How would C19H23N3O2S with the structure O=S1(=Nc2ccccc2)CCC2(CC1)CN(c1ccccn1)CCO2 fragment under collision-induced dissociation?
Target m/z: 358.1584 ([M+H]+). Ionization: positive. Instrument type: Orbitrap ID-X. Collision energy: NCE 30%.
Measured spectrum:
{"ions": [[92.0490,720],[121.0755,917],[130.0646,358],[189.1019,295],[217.1332,156],[229.0980,160],[238.0767,419],[249.1053,1000],[251.1217,159],[265.1001,246],[266.1080,766],[358.1575,450]]}
